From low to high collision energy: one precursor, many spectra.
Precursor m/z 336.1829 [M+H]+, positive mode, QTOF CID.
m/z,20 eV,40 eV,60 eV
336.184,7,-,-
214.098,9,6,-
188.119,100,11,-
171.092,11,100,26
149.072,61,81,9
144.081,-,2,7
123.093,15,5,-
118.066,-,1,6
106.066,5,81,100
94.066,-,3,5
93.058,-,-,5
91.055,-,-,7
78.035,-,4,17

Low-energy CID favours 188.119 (C11H14N3+), whereas high-energy CID favours 106.066 (C7H8N+).
Top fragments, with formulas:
188.119 C11H14N3+; 171.092 C11H11N2+; 149.072 C8H9N2O+; 123.093 C7H11N2+; 106.066 C7H8N+; 78.035 C5H4N+
Based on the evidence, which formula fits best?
C19H21N5O
What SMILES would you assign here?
O=C(NCCc1ccccn1)NCCc1ccn(-c2ccccc2)n1
